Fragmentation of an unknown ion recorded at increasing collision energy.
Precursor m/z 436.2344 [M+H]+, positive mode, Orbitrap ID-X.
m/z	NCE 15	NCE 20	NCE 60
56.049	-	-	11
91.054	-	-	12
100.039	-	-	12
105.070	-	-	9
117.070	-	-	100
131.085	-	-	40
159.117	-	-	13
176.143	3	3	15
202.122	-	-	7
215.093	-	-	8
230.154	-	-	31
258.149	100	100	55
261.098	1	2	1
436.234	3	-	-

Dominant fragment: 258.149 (C16H20NO2+) at low energy, 117.070 (C9H9+) at high energy.
Formula	C24H29N5O3
Smiles	Cn1c(=O)n(C)c2nc(NC(=O)CCC(=O)N3CCC(C)(c4ccccc4)CC3)ccc21
